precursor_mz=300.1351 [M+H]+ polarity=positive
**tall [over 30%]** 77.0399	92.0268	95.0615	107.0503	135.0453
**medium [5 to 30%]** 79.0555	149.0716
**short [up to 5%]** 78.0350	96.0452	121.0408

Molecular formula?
C16H17N3O3
Exercise: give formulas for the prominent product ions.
135.0453 C8H7O2+; 107.0503 C7H7O+; 95.0615 C5H7N2+; 79.0555 C6H7+; 77.0399 C6H5+
Functional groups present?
amide, methoxy, benzene ring, pyridine
Give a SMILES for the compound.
COc1ccc(C(=O)NCCC(=O)Nc2cccnc2)cc1
Instrument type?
Bruker timsTOF Pro 2
Collision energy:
60 eV
Collision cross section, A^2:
177.3
